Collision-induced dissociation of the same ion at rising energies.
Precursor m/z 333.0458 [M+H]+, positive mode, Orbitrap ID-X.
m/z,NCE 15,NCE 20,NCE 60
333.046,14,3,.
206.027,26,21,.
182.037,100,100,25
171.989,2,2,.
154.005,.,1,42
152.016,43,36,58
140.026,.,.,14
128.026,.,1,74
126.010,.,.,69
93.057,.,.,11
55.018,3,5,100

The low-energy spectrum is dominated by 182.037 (C9H9ClNO+), the high-energy spectrum by 55.018 (C3H3O+).
- Fragment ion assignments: 206.027 C10H8NO2S+, 182.037 C9H9ClNO+, 154.005 C7H5ClNO+, 152.016 C7H6NOS+, 140.026 C7H7ClN+, 128.026 C6H7ClN+, 126.010 C6H5ClN+, 93.057 C6H7N+
- Which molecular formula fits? C16H13ClN2O2S
- Give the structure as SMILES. O=C(CCSc1nc2ccccc2o1)Nc1ccccc1Cl
